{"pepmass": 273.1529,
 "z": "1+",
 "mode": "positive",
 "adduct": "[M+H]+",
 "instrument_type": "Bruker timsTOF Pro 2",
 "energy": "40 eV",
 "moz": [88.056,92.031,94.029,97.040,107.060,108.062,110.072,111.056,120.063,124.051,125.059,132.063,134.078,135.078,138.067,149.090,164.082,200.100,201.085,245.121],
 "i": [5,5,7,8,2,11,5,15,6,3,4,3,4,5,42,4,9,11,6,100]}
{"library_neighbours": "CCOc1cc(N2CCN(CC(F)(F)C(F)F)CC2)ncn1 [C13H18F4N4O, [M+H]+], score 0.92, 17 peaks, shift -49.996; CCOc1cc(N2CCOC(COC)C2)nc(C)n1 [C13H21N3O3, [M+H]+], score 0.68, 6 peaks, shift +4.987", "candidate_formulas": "C12H18F2N4O (+2.8 ppm), C12H21FN4S (-5.4 ppm), C15H17FN4 (+7.0 ppm), C7H21FN6O2S (+9.4 ppm), C9H22F2N4OS (-9.6 ppm); 11 CHNOPSFCl formulas within 10 ppm", "formula": "C12H18F2N4O", "neutral_losses": "C2H4 (ethylene) to 245.121", "groups": "tertiary amine; piperazine; pyrimidine", "smiles": "CCOc1cc(N2CCN(CC(F)F)CC2)ncn1"}
